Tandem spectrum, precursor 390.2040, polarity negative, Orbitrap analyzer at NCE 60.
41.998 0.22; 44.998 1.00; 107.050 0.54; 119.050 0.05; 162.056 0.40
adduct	[M+HCOO]-
neutral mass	345.2052
formula	C19H27N3O3
precursor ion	C20H28N3O5-
smiles	O=C(NCCc1cccc(O)c1)N1CCC(C(=O)N2CCCC2)CC1
